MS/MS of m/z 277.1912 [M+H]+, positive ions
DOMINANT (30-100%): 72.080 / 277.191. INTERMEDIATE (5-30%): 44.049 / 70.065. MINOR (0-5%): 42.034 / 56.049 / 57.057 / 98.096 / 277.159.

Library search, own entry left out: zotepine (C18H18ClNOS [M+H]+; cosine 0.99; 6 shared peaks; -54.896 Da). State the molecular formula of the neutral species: C16H24N2O2. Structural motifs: amide; tertiary amine; benzene ring. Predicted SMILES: CN(C)CCOc1cccc(NC(=O)C2CCCC2)c1. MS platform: Orbitrap ID-X. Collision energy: stepped or merged NCE 20/30/60.
